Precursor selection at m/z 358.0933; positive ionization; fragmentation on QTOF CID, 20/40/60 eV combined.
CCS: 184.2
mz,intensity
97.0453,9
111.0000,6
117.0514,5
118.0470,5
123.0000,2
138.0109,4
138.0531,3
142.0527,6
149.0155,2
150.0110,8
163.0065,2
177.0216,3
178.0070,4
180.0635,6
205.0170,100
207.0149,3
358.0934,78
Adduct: [M+H]+
Formula: C16H15ClF3N3O
Groups: amide, benzene ring, piperidine, pyrazole, trifluoromethyl, aryl chloride
Smiles: O=C(c1cnn(-c2cccc(Cl)c2)c1)N1CCC(C(F)(F)F)CC1
Name: 1-[1-(3-chlorophenyl)-1H-pyrazole-4-carbonyl]-4-(trifluoromethyl)piperidine
